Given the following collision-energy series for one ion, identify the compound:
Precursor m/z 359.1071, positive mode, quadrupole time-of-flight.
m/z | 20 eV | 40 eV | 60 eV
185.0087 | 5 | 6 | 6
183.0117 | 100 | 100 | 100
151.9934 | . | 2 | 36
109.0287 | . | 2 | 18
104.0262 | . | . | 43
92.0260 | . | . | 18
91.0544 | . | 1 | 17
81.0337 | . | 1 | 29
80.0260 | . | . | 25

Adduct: [M+H]+
Fragments: 183.0117 C8H7O3S+; 151.9934 C7H4O2S+; 104.0262 C7H4O+; 92.0260 C6H4O+; 91.0544 C7H7+
Formula: C18H18N2O4S
Smiles: CS(=O)(=O)c1ccccc1C(=O)Nc1cccc(OCCCC#N)c1
